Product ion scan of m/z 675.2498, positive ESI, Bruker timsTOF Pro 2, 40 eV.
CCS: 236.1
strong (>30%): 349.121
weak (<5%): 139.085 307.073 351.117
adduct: [2M+Na]+
formula: C15H22N2O4S
rdbe: 6
smiles: CC(NC(=O)c1ccccc1S(=O)(=O)C(C)C)C(=O)N(C)C
